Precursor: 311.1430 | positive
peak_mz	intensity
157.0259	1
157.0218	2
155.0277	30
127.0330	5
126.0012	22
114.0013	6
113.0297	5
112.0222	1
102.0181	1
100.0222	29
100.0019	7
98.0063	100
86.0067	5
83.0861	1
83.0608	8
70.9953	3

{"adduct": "[M+H]+", "candidate_formulas": "C15H20ClFN4 (-1.1 ppm), C13H16F2N6O (+1.2 ppm), C15H22N2O3S (+2.0 ppm), C12H20F6O2 (-3.3 ppm), C12H24Cl2N4O (+9.7 ppm); 37 CHNOPSFCl formulas within 10 ppm", "formula": "C15H22N2O3S", "fragments": "155.0277 C6H7N2OS+, 127.0330 C5H7N2S+, 126.0012 C5H4NOS+, 114.0013 C4H4NOS+, 100.0222 C4H6NS+, 98.0063 C4H4NS+, 86.0067 C3H4NS+", "smiles": "C1(N(CC(=O)OCC)C(=O)c2cnc(C)s2)CCCCC1", "instrument": "Bruker timsTOF Pro 2", "collision_energy": "60 eV", "ccs": "177.3"}
